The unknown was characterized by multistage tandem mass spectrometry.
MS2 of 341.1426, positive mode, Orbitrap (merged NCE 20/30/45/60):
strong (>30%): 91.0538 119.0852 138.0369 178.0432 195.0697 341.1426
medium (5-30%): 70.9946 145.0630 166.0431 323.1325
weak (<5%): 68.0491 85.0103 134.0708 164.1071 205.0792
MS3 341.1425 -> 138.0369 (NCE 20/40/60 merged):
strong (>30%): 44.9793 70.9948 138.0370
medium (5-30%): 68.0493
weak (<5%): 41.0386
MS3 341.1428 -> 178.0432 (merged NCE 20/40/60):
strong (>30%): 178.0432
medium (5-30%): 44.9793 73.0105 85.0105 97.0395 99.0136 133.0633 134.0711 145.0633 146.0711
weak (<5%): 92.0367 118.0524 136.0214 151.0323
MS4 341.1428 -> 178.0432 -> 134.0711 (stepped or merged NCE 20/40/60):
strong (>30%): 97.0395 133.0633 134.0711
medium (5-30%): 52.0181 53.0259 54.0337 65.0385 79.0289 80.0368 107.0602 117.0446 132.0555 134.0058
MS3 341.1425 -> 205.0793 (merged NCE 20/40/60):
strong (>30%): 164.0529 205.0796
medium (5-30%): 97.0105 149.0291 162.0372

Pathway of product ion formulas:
C18H21N4OS+ -(C10H13NO)-> C8H8N3S+ -(CS)-> C7H8N3+
Which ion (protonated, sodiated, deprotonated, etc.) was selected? [M+H]+. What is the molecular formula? C18H20N4OS. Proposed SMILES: c1ccnn1-c1nc(CCNC(=O)C(CC)c2ccccc2)cs1.
